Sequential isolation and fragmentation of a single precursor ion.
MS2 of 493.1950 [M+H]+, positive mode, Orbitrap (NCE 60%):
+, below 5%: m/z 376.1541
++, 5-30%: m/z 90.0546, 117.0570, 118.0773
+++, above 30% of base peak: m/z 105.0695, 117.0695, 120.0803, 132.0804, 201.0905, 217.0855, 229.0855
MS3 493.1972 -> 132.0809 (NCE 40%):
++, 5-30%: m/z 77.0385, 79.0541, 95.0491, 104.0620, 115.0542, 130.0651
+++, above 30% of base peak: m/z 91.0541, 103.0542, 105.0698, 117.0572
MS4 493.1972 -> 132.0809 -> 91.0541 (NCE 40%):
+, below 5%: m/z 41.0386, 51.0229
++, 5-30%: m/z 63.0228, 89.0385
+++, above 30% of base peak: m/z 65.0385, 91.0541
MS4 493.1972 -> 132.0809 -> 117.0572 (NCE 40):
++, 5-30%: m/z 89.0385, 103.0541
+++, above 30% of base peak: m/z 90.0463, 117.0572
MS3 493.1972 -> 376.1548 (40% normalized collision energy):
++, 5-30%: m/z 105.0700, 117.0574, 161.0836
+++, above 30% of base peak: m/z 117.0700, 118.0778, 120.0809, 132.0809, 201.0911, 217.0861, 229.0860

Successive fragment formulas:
C27H29N2O7+ -(C18H19NO7)-> C9H10N+ -(C2H3N)-> C7H7+
C27H29N2O7+ -(C18H19NO7)-> C9H10N+ -(CH3)-> C8H7N+
C27H29N2O7+ -(C4H7NO3)-> C23H22NO4+
So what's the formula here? C27H28N2O7
Identify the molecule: EiM07-17364
Inferred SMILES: Cc1c(OCC(=O)NC(Cc2ccccc2)C(=O)NCCC(=O)O)ccc2c3c(c(=O)oc12)CCC3
